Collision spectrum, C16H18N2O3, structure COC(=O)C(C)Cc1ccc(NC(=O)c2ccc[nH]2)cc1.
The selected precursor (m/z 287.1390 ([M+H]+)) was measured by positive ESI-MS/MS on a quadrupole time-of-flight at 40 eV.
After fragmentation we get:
m_z=94.0289 intensity=10.2
m_z=106.0654 intensity=100.0
m_z=132.0812 intensity=3.7
m_z=134.0971 intensity=13.2
m_z=205.0413 intensity=7.2
